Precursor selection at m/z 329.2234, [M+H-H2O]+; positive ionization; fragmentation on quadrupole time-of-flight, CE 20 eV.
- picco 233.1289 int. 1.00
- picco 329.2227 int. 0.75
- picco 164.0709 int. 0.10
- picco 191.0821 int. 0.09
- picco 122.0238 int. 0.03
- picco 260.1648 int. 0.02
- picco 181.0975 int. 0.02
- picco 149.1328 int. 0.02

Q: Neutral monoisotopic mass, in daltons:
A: 346.2256
Q: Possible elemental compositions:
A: C20H30N2O3 (+3.0 ppm), C18H32F2N2S (+3.6 ppm), C18H27FN6 (-4.1 ppm), C20H33ClF2 (+8.1 ppm); 19 CHNOPSFCl formulas within 10 ppm
Q: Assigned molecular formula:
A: C20H30N2O3
Q: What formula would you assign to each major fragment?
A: 233.1289 C13H17N2O2+; 191.0821 C10H11N2O2+; 164.0709 C9H10NO2+
Q: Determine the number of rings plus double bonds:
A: 7
Q: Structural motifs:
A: amide, alcohol, pyridine, pyrrolidine
Q: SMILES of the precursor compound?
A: CC1(O)CCCCC1C1CCCN1C(=O)c1ccc(OC(C)C)cn1
